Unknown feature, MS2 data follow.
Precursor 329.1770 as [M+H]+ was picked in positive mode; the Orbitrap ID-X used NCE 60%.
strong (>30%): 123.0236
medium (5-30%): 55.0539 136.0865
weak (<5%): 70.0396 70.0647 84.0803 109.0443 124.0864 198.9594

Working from [M+H]+: M = 329.1770 - 1.0073 = 328.1697 Da.
Only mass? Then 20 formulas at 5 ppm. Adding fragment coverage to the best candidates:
C18H21FN4O -0.7 ppm, 99%
C20H25ClN2 -2.8 ppm, 89%
C21H20N4 +2.8 ppm, 97%
C15H22F2N4O2 -4.1 ppm, 99%
The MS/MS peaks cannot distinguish C18H21FN4O from C15H22F2N4O2. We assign C18H21FN4O (-0.7 ppm error, RDBE 10).
Main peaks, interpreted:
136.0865 C7H10N3+, loss of C11H12FNO
123.0236 C7H4FO+, loss of C11H18N4
55.0539 C4H7+, loss of C14H15FN4O
Bond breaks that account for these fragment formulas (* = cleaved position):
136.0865 *C(*)c1nncn1CC1CC1
123.0236 *C(=O)c1ccccc1F
55.0539 *CC1CC1
We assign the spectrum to 2-[4-(CYCLOPROPYLMETHYL)-4H-1,2,4-TRIAZOL-3-YL]-1-(2-FLUOROBENZOYL)PIPERIDINE, formula C18H21FN4O, SMILES O=C(c1ccccc1F)N1CCCCC1c1nncn1CC1CC1.
